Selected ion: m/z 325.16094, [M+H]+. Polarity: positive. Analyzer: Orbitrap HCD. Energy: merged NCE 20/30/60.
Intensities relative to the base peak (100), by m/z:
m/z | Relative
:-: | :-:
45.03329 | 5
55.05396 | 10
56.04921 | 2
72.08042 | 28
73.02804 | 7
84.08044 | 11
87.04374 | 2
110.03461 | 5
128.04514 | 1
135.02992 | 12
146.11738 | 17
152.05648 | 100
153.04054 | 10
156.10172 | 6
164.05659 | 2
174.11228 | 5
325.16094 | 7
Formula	C13H20N6O4
Name	Valacyclovir
Smiles	CC(C)C(N)C(=O)OCCOCn1cnc2c(=O)nc(N)[nH]c21
